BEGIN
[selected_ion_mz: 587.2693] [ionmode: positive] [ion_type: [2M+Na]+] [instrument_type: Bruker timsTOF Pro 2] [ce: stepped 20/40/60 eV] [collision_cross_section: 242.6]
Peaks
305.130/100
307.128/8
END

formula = C14H22N2O2S
